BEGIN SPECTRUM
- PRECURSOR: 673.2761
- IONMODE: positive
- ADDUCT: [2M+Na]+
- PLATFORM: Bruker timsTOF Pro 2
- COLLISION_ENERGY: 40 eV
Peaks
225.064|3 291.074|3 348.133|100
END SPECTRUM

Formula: C18H19N3O3
Precursor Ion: C36H38N6NaO6+
Smiles: O=C(NC1CC1)c1ccccc1NC(=O)c1noc2c1CCCC2
Name: N-[2-(cyclopropylcarbamoyl)phenyl]-4,5,6,7-tetrahydro-1,2-benzoxazole-3-carboxamide
